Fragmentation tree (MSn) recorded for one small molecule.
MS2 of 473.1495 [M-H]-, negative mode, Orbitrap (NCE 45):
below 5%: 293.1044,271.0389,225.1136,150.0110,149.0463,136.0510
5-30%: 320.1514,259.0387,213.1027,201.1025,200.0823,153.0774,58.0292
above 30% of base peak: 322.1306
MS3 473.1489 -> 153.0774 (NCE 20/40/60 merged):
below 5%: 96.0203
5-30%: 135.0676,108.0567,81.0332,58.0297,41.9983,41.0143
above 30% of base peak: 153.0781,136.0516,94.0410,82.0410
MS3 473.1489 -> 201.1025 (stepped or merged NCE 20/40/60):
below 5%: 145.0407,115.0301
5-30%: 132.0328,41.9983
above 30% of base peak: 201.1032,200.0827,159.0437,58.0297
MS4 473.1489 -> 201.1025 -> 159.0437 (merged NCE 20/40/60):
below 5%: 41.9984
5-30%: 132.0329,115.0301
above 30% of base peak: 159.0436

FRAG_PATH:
C25H22ClN6O2- -(C13H9ClN4O)-> C12H13N2O-
Question: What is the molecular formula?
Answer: C25H23ClN6O2
Question: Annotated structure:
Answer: O=C(CCCc1nnc2c(=O)n(-c3ccc(Cl)cc3)ccn12)NCCc1c[nH]c2ccccc12
Question: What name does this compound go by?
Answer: 4-[7-(4-CHLOROPHENYL)-8-OXO-7H,8H-[1,2,4]TRIAZOLO[4,3-A]PYRAZIN-3-YL]-N-[2-(1H-INDOL-3-YL)ETHYL]BUTANAMIDE
